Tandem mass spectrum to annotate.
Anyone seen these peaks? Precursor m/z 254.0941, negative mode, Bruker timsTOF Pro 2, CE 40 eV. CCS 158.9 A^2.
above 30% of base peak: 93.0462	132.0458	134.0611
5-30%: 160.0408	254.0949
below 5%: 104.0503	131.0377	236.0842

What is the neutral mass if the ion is [M-H]-? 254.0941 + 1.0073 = 255.1014 Da.
Searched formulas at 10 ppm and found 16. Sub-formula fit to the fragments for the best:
C11H14FN3O3 -2.1 ppm, 100%
C14H13N3O2 +2.4 ppm, 100%
C9H14ClN7 +5.7 ppm, 98%
C7H10FN9O +8.4 ppm, 98%
Rather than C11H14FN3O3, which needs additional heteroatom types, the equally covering C14H13N3O2 is selected (+2.4 ppm, RDBE 10).
Fragment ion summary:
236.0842 C14H10N3O-, loss of water (H2O)
160.0408 C9H6NO2-, loss of C5H6N2
134.0611 C8H8NO-, loss of C6H4N2O
132.0458 C8H6NO-, loss of C6H6N2O
93.0462 C5H5N2-, loss of C9H7NO2
Each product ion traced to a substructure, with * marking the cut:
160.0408 *C(=O)c1cc2c([nH]c1=O)CCC2
134.0611 *c1cc2c([nH]c1=O)CCC2
132.0458 *c1cc2c([nH]c1=O)CCC2
93.0462 *Nc1cccnc1
The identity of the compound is C(=O)(Nc1cccnc1)c1cc2c([nH]c1=O)CCC2, formula C14H13N3O2.
